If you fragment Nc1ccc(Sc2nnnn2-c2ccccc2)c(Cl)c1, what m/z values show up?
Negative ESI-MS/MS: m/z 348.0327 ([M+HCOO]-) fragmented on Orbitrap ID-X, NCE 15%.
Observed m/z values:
m/z: 44.9977, height: 100
m/z: 117.0454, height: 40
m/z: 302.0275, height: 18
